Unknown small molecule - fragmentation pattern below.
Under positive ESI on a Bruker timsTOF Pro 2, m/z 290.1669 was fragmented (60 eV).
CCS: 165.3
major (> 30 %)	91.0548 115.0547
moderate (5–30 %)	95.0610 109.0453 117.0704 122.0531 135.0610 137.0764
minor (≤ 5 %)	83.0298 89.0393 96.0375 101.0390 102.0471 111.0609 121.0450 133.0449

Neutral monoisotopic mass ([M+H]+): 290.1669 - 1.0073 = 289.1596 Da
Formula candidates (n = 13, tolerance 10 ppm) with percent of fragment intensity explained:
C18H24ClN -0.4 ppm, 69%
C16H20FN3O +2.0 ppm, 100%
C16H23N3S -5.7 ppm, 78%
C19H19N3 +6.0 ppm, 78%
C9H17F2N9 +7.4 ppm, 62%
Since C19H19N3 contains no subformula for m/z 109.0453, and C16H20FN3O yields C7H6F+, the latter is preferred.
Looks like C16H20FN3O is the answer: fragments fit, +2.0 ppm, RDBE 8.
Proposed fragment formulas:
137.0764 C9H10F+, loss of C7H11N3O
135.0610 C9H8F+, loss of C7H13N3O
122.0531 C8H7F+, loss of C8H14N3O
117.0704 C9H9+, loss of C7H12FN3O
115.0547 C9H7+, loss of C7H14FN3O
109.0453 C7H6F+, loss of C9H15N3O; fluorobenzyl
101.0390 C8H5+, loss of C8H16FN3O
Give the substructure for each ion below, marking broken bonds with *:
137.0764 *C(C)c1ccc(C)c(F)c1
135.0610 *C(C)c1ccc(C)c(F)c1
117.0704 *c1cc(C(*)C)ccc1C
115.0547 *c1cc(C(*)C)ccc1C
Hit: N-[1-(3-fluoro-4-methylphenyl)ethyl]-3-(1-methyl-1H-pyrazol-4-yl)propanamide, C16H20FN3O, Cc1ccc(C(C)NC(=O)CCc2cnn(C)c2)cc1F
